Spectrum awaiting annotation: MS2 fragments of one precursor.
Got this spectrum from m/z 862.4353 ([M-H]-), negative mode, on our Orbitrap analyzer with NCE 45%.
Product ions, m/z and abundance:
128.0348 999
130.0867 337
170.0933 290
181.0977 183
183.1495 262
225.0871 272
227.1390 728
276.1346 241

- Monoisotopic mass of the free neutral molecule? 863.4429
- The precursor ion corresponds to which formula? C44H60N7O11-
- Annotated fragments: 227.1390 C11H19N2O3-, 183.1495 C10H19N2O-, 130.0867 C6H12NO2-
- Ion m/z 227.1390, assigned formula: C11H19N2O3-
- If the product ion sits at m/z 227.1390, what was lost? C33H41N5O8
- Elemental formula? C44H61N7O11
- What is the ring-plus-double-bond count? 18
- Assigned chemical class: Amino acids, peptides, and analogues
- Functional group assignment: carboxylic acid; amide; phenol; primary amine; benzene ring; pyrrolidine
- Resolved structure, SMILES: CCC(C)C(NC(=O)C1CCCN1C(=O)C(CCC(=O)O)NC(=O)C(NC(=O)C(Cc1ccccc1)NC(=O)C1CCCN1C(=O)C(N)Cc1ccc(O)cc1)C(C)C)C(=O)O
- Compound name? H-Tyr-Pro-Phe-Val-Glu-Pro-Ile-OH
